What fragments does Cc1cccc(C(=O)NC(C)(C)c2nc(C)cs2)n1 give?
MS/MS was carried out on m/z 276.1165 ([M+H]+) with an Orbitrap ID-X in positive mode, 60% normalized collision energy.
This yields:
#,m/z,Relative intensity
1,140.0534,100
2,73.0108,36
3,44.9795,15
4,110.0604,14
5,100.0219,9
6,112.0220,7
7,68.0496,7
8,92.0498,2
